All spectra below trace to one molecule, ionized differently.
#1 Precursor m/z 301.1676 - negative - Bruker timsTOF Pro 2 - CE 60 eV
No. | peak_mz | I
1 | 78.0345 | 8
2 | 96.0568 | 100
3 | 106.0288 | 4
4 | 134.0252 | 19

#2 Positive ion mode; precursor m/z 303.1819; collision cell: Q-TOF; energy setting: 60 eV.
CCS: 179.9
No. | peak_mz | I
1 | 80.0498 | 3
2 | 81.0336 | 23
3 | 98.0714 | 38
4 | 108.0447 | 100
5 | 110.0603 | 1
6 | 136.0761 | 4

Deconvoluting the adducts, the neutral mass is 302.1749 from 301.1676 as [M-H]-, 302.1746 from 303.1819 as [M+H]+.
Which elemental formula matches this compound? C16H22N4O2. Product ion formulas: from the [M+H]+ precursor, 136.0761 C8H10NO+; 108.0447 C6H6NO+; 98.0714 C4H8N3+; 80.0498 C5H6N+. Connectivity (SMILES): n1c(C)nc(C)n1C(C)CC(=O)Nc1ccc(OCC)cc1.
